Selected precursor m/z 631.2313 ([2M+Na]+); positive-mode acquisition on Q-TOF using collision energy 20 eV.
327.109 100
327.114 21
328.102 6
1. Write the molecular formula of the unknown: C19H16N2O2
